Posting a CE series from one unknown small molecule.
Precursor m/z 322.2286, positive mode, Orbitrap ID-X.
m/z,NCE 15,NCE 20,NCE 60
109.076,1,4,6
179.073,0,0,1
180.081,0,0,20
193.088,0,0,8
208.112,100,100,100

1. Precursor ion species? [M+H]+
2. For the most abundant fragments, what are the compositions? 208.112 C15H14N+, 180.081 C13H10N+
3. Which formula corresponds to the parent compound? C21H27N3
4. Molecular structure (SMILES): CCn1c2ccccc2c2cc(CNCC3CCNCC3)ccc21
